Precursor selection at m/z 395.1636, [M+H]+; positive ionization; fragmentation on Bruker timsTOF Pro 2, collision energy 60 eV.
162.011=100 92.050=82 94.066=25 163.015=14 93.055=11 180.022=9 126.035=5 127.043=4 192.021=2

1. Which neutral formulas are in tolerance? C22H23ClN4O (+0.7 ppm), C14H29F2O8P (-1.2 ppm), C11H26Cl2F2N8O (-2.9 ppm); 129 CHNOPSFCl formulas within 10 ppm
2. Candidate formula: C22H23ClN4O
3. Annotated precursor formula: C22H24ClN4O+
4. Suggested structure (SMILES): CN(Cc1cccnc1)CC1CCN(C(=O)c2ccc3ccc(Cl)cc3n2)C1
